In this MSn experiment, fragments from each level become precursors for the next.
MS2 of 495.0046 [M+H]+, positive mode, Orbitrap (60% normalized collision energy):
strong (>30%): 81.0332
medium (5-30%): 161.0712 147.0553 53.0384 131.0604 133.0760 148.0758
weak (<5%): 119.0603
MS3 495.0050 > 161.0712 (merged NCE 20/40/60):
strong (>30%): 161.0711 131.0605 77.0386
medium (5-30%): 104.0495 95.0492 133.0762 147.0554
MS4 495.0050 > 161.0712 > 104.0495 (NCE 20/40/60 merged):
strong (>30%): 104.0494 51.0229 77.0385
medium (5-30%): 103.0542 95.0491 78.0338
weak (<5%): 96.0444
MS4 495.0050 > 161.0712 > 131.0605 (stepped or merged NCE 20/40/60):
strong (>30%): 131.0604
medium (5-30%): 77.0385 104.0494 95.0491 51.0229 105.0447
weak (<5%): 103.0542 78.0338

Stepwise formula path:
C20H20BrN2O4S2+ -(C11H11BrO3S2)-> C9H9N2O+ -(C2H3NO)-> C7H6N+
C20H20BrN2O4S2+ -(C11H11BrO3S2)-> C9H9N2O+ -(CH2O)-> C8H7N2+
{"formula": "C20H19BrN2O4S2", "smiles": "COc1ccc(C=NNS(=O)(=O)c2ccc(Br)cc2)cc1CSCc1ccco1"}
